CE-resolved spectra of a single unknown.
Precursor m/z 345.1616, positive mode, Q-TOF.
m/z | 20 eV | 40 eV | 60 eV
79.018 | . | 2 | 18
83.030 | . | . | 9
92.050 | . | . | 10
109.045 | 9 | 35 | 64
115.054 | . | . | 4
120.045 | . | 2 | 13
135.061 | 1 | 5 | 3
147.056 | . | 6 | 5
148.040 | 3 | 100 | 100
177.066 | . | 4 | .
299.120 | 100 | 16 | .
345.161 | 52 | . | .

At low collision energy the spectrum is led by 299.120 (C17H16FN2O2+); at high energy, 148.040 (C8H6NO2+) takes over.
1. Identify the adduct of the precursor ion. [M+H]+
2. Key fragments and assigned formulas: 299.120 C17H16FN2O2+; 148.040 C8H6NO2+; 120.045 C7H6NO+; 109.045 C7H6F+
3. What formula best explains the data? C19H21FN2O3
4. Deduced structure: CCOC(=O)c1[nH]c(C)c(C(=O)N2CC(c3cccc(F)c3)C2)c1C
